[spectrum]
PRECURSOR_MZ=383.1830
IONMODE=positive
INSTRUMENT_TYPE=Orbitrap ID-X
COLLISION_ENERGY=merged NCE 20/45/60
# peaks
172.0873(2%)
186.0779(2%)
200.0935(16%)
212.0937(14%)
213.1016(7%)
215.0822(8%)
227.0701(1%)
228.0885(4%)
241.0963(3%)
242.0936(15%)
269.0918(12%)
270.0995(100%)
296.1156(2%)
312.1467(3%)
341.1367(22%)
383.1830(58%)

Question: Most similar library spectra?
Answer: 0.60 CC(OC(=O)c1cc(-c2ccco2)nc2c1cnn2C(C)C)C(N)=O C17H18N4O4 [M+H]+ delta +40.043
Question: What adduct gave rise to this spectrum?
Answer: [M+H]+
Question: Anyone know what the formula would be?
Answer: C19H22N6O3
Question: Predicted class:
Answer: Phenol ethers
Question: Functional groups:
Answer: amide, benzene ring, imidazole
Question: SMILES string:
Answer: CC(Oc1ccc2c(c1)OCCn1cc(-c3ncnn3C(C)C)nc1-2)C(N)=O
